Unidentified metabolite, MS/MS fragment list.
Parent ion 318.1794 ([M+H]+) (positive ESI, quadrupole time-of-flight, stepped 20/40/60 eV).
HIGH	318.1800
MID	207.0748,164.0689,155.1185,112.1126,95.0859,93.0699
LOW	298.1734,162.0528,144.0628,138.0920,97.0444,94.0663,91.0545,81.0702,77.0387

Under [M+H]+, neutral M equals 318.1794 - 1.0073 = 317.1721 Da.
10 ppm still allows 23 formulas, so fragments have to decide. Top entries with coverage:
C15H22F3N3O +2.0 ppm, 99%
C13H19N9O +2.7 ppm, 93%
C13H27N5S2 +4.2 ppm, 82%
C12H23N5O5 +7.0 ppm, 73%
Unlike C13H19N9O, C15H22F3N3O can explain m/z 298.1734, namely as C15H22F2N3O+.
Formula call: C15H22F3N3O | +2.0 ppm | RDBE 5
Interpretation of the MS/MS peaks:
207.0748 C8H10F3N2O+, loss of C7H13N
164.0689 C7H9F3N+, loss of C8H14N2O
155.1185 C8H15N2O+, loss of C7H8F3N
138.0920 C8H12NO+, loss of C7H11F3N2
112.1126 C7H14N+, loss of C8H9F3N2O
95.0859 C7H11+, loss of C8H12F3N3O
93.0699 C7H9+, loss of C8H14F3N3O
Matched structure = rac-N-{[(1R,5S)-5-(trifluoromethyl)-3-azabicyclo[3.1.0]hexan-1-yl]methyl}-2-azaspiro[3.4]octane-2-carboxamide, C15H22F3N3O, O=C(NCC12CNCC1(C(F)(F)F)C2)N1CC2(CCCC2)C1
